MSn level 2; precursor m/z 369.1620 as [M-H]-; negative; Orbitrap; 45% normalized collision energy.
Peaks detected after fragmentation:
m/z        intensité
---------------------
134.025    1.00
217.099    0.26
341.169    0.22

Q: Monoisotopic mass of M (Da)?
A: 370.1693
Q: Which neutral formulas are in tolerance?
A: C21H23FN2O3 (0.0 ppm), C17H22N8S (+1.2 ppm), C22H27O3P (-1.4 ppm), C23H27ClO2 (-1.8 ppm), C18H24F2N2O4 (-3.1 ppm); 38 CHNOPSFCl formulas within 5 ppm
Q: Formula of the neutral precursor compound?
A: C21H23FN2O3
Q: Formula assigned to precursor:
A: C21H22FN2O3-
Q: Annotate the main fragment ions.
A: 134.025 C7H4NO2-
Q: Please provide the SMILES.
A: c1ccc(C(C)N2CCC(C(=O)Nc3ccc4c(c3)OCO4)CC2)c(F)c1
